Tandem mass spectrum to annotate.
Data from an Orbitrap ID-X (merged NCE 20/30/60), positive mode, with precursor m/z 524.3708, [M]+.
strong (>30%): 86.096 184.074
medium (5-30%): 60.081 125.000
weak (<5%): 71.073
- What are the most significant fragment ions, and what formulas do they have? 184.074 C5H15NO4P+, 125.000 C2H6O4P+, 86.096 C5H12N+, 60.081 C3H10N+
- Note: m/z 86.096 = C5H12N+
- Neutral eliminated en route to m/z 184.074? C21H40O3
- Identify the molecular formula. C26H55NO7P+
- functional_groups: ester, quaternary ammonium, phosphate, long alkyl chain
- Report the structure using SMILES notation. CCCCCCCCCCCCCCCCOCC(COP(=O)(O)OCC[N+](C)(C)C)OC(C)=O
- Proposed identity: Platelet activating factor
